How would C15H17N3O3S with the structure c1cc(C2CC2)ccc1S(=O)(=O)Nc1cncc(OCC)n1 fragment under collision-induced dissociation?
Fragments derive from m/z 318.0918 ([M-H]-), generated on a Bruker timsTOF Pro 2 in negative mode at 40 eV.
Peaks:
68.002:140 109.028:669 132.082:201 181.033:273 196.044:999 198.080:135 224.083:249 290.062:763
CCS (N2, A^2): 174.6
